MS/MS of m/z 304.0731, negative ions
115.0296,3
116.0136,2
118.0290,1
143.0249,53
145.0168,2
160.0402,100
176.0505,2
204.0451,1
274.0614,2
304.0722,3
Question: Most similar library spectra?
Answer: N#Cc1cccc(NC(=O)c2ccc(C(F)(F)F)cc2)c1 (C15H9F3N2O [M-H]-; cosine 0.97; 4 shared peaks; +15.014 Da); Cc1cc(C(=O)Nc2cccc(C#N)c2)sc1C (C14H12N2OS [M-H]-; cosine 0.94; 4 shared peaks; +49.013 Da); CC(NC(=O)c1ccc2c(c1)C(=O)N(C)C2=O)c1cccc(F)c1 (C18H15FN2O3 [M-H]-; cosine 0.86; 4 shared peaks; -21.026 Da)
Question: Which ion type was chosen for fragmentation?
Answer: [M-H]-
Question: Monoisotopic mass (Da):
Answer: 305.0800
Question: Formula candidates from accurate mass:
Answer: C17H11N3O3 (+1.1 ppm), C14H15ClF3NO (+3.1 ppm), C17H11F4N (-7.8 ppm); 57 CHNOPSFCl formulas within 10 ppm
Question: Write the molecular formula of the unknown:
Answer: C17H11N3O3
Question: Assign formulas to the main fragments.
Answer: 160.0402 C9H6NO2-; 143.0249 C8H3N2O-
Question: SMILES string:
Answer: CN1C(=O)c2ccc(C(=O)Nc3ccc(C#N)cc3)cc2C1=O
Question: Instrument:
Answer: Bruker timsTOF Pro 2
Question: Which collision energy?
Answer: 40 eV
Question: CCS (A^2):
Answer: 171.0
